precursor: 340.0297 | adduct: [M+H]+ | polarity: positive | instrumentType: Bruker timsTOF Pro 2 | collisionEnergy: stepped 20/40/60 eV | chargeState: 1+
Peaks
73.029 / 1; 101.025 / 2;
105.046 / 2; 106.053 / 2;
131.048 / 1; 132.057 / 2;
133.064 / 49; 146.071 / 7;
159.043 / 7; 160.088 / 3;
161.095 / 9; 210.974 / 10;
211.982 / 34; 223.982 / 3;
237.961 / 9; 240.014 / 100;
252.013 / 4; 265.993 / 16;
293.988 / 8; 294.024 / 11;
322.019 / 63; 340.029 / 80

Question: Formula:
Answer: C13H14BrN3O3
Question: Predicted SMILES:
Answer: CCn1c(NC(=O)CCC(=O)O)nc2ccc(Br)cc21
